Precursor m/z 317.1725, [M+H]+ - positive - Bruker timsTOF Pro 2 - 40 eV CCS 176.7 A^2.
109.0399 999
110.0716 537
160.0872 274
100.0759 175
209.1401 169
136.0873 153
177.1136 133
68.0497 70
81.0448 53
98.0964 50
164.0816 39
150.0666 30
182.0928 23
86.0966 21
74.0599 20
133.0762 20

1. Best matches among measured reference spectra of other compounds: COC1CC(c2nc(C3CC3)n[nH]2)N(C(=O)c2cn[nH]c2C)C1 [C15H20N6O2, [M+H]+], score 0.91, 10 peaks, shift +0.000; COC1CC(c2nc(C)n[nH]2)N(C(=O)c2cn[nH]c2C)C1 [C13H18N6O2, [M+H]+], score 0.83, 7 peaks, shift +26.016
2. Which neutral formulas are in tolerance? C17H23F3O2 (+0.7 ppm), C15H20N6O2 (+1.4 ppm), C10H23F3N6S (-1.5 ppm), C14H24N2O6 (+5.7 ppm), C12H26F2N2O3S (+6.3 ppm); 31 CHNOPSFCl formulas within 10 ppm
3. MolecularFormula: C15H20N6O2
4. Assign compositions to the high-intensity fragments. 209.1401 C10H17N4O+; 160.0872 C9H10N3+; 110.0716 C5H8N3+; 109.0399 C5H5N2O+; 100.0759 C5H10NO+
5. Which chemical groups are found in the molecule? amide; methoxy; pyrrolidine; imidazole
6. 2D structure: COC1CC(c2nc(C3CC3)n[nH]2)N(C(=O)c2c[nH]c(C)n2)C1
7. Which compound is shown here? 3-cyclopropyl-5-[(2S,4R)-4-methoxy-1-(2-methyl-1H-imidazole-4-carbonyl)pyrrolidin-2-yl]-1H-1,2,4-triazole
